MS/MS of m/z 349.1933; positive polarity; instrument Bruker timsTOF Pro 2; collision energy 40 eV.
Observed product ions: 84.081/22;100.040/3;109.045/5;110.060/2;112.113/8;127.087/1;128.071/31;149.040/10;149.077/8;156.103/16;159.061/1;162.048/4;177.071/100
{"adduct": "[M+H]+", "formula": "C19H25FN2O3", "smiles": "N(C(=O)N1CCC(OCC)CC1)C(C)c1oc2ccc(F)cc2c1C"}
